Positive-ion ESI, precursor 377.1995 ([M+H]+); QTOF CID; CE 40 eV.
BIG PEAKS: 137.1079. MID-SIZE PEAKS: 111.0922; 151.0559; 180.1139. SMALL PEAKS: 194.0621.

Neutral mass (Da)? 376.1911
Suggest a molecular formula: C19H25FN4O3
Top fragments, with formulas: 151.0559 C9H8FO+, 137.1079 C8H13N2+, 111.0922 C6H11N2+
Determine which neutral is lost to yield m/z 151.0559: C10H18N4O2
RDB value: 9
Common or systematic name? 1-[2-(6-fluoro-2,4-dihydro-1,3-benzodioxin-8-yl)ethyl]-3-[1-(1,3,5-trimethyl-1H-pyrazol-4-yl)ethyl]urea
Report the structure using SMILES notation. c1c(F)cc(CCNC(=O)NC(C)c2c(C)nn(C)c2C)c2c1COCO2
